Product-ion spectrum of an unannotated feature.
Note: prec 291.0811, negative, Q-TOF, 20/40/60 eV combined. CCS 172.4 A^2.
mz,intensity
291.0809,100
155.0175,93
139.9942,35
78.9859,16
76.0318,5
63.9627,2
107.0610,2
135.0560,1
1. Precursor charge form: [M-H]-
2. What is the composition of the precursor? C14H15N2O3S-
3. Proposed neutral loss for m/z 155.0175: C7H8N2O
4. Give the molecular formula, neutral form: C14H16N2O3S
5. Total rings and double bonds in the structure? 8
6. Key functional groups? amide, sulfone, benzene ring
7. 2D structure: Cn1cccc1CNC(=O)c1ccc(S(C)(=O)=O)cc1
